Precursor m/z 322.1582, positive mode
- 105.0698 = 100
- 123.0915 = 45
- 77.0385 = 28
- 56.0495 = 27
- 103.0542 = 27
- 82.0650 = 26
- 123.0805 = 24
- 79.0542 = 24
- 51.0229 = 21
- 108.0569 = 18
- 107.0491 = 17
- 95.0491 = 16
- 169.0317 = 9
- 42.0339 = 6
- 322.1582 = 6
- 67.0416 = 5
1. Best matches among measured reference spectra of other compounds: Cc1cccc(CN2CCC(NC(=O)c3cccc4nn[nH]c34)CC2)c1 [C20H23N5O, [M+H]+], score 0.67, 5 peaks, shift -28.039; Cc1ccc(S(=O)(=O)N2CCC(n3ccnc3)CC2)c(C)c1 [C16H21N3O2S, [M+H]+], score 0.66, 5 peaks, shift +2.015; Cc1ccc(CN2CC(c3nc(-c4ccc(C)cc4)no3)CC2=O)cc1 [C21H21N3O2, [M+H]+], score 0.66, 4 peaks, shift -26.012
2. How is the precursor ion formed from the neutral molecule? [M+H]+
3. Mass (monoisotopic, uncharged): 321.1511
4. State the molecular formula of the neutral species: C16H23N3O2S
5. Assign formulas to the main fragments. 169.0317 C8H9O2S+; 123.0915 C7H11N2+; 105.0698 C8H9+; 103.0542 C8H7+; 77.0385 C6H5+
6. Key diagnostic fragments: 77.0385 = phenyl
7. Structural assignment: Cc1ccc(C)c(S(=O)(=O)N(C)Cc2c(C)nn(C)c2C)c1
8. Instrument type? Orbitrap ID-X, MSn scans merged into one pseudo-MS2
9. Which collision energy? merged NCE 20/30/40/60
